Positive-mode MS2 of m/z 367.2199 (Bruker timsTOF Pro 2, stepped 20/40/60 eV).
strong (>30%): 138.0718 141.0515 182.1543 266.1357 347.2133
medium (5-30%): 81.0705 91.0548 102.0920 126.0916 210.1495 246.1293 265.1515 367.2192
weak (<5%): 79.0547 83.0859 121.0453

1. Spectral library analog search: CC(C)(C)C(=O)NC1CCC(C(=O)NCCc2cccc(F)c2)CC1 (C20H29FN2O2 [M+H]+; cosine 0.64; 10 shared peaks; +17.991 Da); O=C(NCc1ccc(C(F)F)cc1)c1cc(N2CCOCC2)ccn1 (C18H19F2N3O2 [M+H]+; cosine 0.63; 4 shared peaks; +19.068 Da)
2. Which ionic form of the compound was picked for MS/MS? [M+H]+
3. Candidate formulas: C20H28F2N2O2 (+2.0 ppm), C11H30N10S2 (+8.2 ppm), C19H36Cl2O2 (+9.3 ppm); 38 CHNOPSFCl formulas within 10 ppm
4. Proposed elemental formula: C20H28F2N2O2
5. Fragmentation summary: 347.2133 C20H28FN2O2+, 266.1357 C15H18F2NO+, 182.1543 C11H20NO+, 141.0515 C8H7F2+, 138.0718 C8H9FN+
6. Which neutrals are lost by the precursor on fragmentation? FH (hydrogen fluoride) to 347.2133
7. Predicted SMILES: CC(C)(C)C(=O)NC1CCC(C(=O)NCc2ccc(C(F)F)cc2)CC1
